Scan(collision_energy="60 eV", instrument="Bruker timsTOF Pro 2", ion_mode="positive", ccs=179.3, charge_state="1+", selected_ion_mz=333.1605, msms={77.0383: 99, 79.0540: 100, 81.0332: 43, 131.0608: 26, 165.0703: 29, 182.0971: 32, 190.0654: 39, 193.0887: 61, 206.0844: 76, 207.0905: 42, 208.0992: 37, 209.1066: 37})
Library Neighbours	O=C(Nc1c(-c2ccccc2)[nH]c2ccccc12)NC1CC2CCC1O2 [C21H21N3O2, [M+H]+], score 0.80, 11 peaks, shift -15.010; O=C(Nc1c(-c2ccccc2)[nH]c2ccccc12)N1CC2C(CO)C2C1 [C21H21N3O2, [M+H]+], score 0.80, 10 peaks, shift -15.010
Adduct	[M+H]+
Formula	C21H20N2O2
Diagnostic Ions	77.0383 = phenyl
Smiles	O=C(Nc1c(-c2ccccc2)[nH]c2ccccc12)C1CC2CCC1O2
Name	rac-(1R,2S,4S)-N-(2-phenyl-1H-indol-3-yl)-7-oxabicyclo[2.2.1]heptane-2-carboxamide
